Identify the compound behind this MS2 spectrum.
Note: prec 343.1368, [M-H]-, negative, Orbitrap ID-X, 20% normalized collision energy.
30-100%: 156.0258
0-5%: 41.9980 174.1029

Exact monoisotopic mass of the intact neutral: 344.1449. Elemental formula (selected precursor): C18H17F2N4O-. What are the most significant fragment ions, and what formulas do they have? 41.9980 CNO-. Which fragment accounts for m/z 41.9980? CNO-. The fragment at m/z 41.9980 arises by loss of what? C17H17F2N3. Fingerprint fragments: 41.9980 = cyanate. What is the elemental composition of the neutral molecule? C18H18F2N4O. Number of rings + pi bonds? 11. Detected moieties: amide; benzene ring; pyridine; imidazole; aryl fluoride. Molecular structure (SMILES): CCCn1c(CCNC(=O)c2cc(F)cc(F)c2)nc2cccnc21. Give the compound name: 3,5-DIFLUORO-N-(2-{3-PROPYL-3H-IMIDAZO[4,5-B]PYRIDIN-2-YL}ETHYL)BENZAMIDE.
